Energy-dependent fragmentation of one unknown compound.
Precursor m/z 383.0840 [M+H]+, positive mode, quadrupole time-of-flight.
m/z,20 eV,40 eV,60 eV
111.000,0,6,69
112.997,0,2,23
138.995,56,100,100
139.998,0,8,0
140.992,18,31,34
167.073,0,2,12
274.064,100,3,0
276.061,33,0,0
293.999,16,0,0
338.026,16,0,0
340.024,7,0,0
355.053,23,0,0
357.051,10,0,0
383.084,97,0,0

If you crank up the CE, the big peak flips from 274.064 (C15H13ClNO2+) to 138.995 (C7H4ClO+).
Fragments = 355.053 C15H16ClN2O4S+, 338.026 C15H13ClNO4S+, 293.999 C13H9ClNO3S+, 274.064 C15H13ClNO2+, 138.995 C7H4ClO+, 111.000 C6H4Cl+
Formula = C17H19ClN2O4S
Smiles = CCOc1ccc(NC(=O)c2ccccc2Cl)cc1S(=O)(=O)N(C)C
